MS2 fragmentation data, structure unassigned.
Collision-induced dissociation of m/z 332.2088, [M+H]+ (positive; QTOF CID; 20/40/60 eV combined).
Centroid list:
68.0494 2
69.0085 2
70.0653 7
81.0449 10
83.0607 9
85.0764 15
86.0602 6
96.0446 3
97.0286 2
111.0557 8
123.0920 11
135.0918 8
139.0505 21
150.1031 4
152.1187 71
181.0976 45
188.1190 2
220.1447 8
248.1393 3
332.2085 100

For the [M+H]+ case the neutral comes to 332.2088 - 1.0073 = 331.2015 Da.
The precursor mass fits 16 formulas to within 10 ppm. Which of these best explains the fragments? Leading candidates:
C14H26FN5O3 -1.3 ppm, 94%
C17H25N5O2 +2.1 ppm, 100%
C15H30N3O3P -2.9 ppm, 94%
C14H29N5O2S -8.1 ppm, 94%
The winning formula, C17H25N5O2, shows a +2.1 ppm deviation and RDBE 8.
Fragments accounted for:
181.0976 C9H13N2O2+, loss of C8H13N3
152.1187 C8H14N3+, loss of C9H12N2O2
139.0505 C6H7N2O2+, loss of C11H19N3
135.0918 C8H11N2+, loss of C9H15N3O2
123.0920 C7H11N2+, loss of C10H15N3O2
111.0557 C5H7N2O+, loss of C12H19N3O
85.0764 C4H9N2+, loss of C13H17N3O2
83.0607 C4H7N2+, loss of C13H19N3O2
81.0449 C4H5N2+, loss of C13H21N3O2
Each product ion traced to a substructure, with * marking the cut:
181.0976 *C(=O)CCCc1nc(CCC)no1
152.1187 *N1CCCC(c2ccn[nH]2)C1
139.0505 *C(=O)CCCc1nc(*)no1
135.0918 *CCCC(C*)c1ccn[nH]1
All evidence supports C17H25N5O2 with the connectivity CCCc1noc(CCCC(=O)N2CCCC(c3ccn[nH]3)C2)n1.
Chiral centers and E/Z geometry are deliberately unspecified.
